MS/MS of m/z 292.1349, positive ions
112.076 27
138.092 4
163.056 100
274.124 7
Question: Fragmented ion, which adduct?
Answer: [M+H]+
Question: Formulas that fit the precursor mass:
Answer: C7H20F2N5O3P (+1.5 ppm), C16H18FNO3 (+1.9 ppm), C14H18ClN5 (+8.8 ppm); 22 CHNOPSFCl formulas within 10 ppm
Question: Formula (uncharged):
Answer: C16H18FNO3
Question: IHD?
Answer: 8
Question: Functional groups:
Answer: amide, alcohol, benzene ring, furan, aryl fluoride
Question: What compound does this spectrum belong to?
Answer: N-[1-(5-fluoro-1-benzofuran-2-yl)ethyl]-3-hydroxy-3-methylcyclobutane-1-carboxamide
Question: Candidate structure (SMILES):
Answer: CC(NC(=O)C1CC(C)(O)C1)c1cc2cc(F)ccc2o1
Question: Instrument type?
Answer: Bruker timsTOF Pro 2
Question: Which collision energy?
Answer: 20 eV
Question: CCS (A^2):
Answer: 173.1
